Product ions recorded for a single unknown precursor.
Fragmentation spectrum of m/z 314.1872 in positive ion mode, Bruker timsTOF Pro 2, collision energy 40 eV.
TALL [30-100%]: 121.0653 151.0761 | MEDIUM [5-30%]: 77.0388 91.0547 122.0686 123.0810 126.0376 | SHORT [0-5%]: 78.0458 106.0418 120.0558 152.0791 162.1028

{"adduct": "[M+H]+", "neutral_mass": "313.1790", "precursor_ion": "C18H24N3O2+", "formula": "C18H23N3O2", "groups": "methoxy; aniline nitrogen; benzene ring; pyridine; pyrrolidine", "smiles": "COc1ccc(OC)c(CNc2cccnc2N2CCCC2)c1"}
